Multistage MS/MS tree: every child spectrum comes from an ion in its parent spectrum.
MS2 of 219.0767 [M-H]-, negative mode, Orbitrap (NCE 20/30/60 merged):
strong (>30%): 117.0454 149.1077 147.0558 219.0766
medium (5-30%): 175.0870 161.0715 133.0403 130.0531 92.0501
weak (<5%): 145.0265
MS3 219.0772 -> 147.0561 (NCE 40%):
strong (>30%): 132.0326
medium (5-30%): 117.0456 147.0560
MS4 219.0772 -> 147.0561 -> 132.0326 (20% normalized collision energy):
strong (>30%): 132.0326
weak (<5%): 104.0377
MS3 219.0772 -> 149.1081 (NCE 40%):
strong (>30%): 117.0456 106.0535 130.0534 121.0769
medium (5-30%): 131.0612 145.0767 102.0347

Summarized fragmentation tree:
C11H11N2O3- -(C3H4O2)-> C8H7N2O- -(CH3)-> C7H4N2O-
- What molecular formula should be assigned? C11H12N2O3
- Structure, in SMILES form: c1cccc2c1n(CC)c(=O)n2CC(=O)O
